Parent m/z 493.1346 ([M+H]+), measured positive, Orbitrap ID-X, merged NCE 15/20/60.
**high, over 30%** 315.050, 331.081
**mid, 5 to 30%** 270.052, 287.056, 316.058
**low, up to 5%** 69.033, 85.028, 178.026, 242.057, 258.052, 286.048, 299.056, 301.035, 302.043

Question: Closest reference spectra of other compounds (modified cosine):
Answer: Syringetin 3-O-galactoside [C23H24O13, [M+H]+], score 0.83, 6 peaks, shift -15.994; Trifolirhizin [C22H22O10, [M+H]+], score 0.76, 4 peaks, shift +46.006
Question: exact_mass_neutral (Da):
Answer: 492.1268
Question: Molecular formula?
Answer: C23H24O12
Question: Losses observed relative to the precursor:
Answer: C6H10O5 (an anhydrohexose) to 331.081
Question: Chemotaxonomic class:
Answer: Flavonoids / Flavonoid glycosides
Question: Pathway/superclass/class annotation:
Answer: Shikimates and Phenylpropanoids / Flavonoids
Question: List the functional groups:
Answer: phenol, alcohol, methoxy, glycoside, benzene ring
Question: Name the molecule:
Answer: Tricin 5-glucoside
Question: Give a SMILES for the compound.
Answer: COc1cc(-c2cc(=O)c3c(OC4OC(CO)C(O)C(O)C4O)cc(O)cc3o2)cc(OC)c1O
Question: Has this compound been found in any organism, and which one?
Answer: Oryza sativa, Vellozia lilacina and 6 more
